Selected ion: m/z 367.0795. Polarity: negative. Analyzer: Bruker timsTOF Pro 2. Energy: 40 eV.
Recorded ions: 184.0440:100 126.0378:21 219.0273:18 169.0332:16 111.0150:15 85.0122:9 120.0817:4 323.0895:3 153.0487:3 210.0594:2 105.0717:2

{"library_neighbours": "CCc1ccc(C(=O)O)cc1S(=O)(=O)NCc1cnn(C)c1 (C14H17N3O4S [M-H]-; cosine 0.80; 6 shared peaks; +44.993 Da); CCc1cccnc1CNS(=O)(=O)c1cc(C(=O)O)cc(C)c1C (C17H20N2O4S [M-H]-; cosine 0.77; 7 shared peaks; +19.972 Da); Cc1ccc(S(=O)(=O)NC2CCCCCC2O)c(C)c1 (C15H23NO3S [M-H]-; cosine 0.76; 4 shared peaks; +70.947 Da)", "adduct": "[M-H]-", "neutral_mass": "368.0864", "candidate_formulas": "C16H20N2O4S2 (+0.9 ppm), C14H22FO6PS (+2.5 ppm), C10H22FO11P (-4.3 ppm), C10H17ClN6O7 (+5.6 ppm); 150 CHNOPSFCl formulas within 10 ppm", "formula": "C16H20N2O4S2", "fragments": "184.0440 C8H10NO2S-, 169.0332 C8H9O2S-, 126.0378 C6H8NS-, 111.0150 C5H5NS-", "smiles": "Cc1nc(C)c(CCNS(=O)(=O)c2cc(C(=O)O)c(C)cc2C)s1", "name": "5-{[2-(2,4-dimethyl-1,3-thiazol-5-yl)ethyl]sulfamoyl}-2,4-dimethylbenzoic acid"}
